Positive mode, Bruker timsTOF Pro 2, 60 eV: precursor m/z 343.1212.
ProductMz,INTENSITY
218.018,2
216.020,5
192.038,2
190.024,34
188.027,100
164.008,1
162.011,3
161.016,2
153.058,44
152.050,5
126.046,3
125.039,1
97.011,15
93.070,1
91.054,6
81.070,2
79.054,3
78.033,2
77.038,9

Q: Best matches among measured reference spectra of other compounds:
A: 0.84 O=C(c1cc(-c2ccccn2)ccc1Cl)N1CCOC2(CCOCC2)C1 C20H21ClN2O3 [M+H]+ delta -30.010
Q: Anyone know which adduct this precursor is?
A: [M+H]+
Q: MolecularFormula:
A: C19H19ClN2O2
Q: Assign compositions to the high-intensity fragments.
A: 188.027 C11H7ClN+, 153.058 C11H7N+, 77.038 C6H5+
Q: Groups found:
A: amide; benzene ring; pyridine; aryl chloride
Q: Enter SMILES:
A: c1(Cl)ccc(-c2ccccn2)cc1C(=O)NCC1CC12CCOC2
